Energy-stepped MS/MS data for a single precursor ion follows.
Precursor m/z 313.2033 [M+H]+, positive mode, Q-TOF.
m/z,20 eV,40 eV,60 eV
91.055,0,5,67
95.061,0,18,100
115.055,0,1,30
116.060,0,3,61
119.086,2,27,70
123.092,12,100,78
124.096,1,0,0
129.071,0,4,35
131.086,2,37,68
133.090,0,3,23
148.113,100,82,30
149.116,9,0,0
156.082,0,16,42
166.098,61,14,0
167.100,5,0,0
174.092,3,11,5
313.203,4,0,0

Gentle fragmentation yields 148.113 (C10H14N+) as the main ion, while stronger fragmentation makes 95.061 (C5H7N2+) the main ion.
- Fragment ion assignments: 174.092 C11H12NO+; 166.098 C8H12N3O+; 156.082 C11H10N+; 148.113 C10H14N+; 133.090 C9H11N+; 131.086 C10H11+; 129.071 C10H9+; 123.092 C7H11N2+
- Deduce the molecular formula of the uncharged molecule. C18H24N4O
- Best-matching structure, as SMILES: Cc1cc(CC(C)NC(=O)N2CCc3c(C)cccc3C2)n[nH]1
- Compound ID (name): 5-methyl-N-[1-(5-methyl-1H-pyrazol-3-yl)propan-2-yl]-1,2,3,4-tetrahydroisoquinoline-2-carboxamide
